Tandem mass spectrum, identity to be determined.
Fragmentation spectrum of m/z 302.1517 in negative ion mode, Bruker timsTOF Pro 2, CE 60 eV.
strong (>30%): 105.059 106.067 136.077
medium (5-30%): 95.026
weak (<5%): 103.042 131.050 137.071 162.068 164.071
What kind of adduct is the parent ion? [M-H]-
Anyone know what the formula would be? C16H21N3O3
What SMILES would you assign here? CCCc1noc(CCC(=O)Nc2cccc(COC)c2)n1
